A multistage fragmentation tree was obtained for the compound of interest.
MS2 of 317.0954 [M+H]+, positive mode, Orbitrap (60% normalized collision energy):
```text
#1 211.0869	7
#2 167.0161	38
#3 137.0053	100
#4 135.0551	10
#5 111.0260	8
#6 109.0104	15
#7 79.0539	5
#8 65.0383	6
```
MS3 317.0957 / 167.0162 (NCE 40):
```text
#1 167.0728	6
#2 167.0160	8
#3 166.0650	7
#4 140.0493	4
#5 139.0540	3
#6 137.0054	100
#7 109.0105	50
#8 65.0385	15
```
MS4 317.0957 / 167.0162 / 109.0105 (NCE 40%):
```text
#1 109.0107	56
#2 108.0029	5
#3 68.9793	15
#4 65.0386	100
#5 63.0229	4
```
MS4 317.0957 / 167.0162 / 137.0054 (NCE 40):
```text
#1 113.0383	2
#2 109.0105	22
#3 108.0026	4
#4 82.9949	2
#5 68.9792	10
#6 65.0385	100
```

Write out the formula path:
C16H17N2O3S+, minus C8H10N2O gives C8H7O2S+, minus C2H2O2 gives C6H5S+
C16H17N2O3S+, minus C8H10N2O gives C8H7O2S+, minus CH2O gives C7H5OS+
Q: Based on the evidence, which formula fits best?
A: C16H16N2O3S
Q: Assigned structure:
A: CC(=O)Nc1cccc(NC(=O)c2cc3c(s2)CCOC3)c1
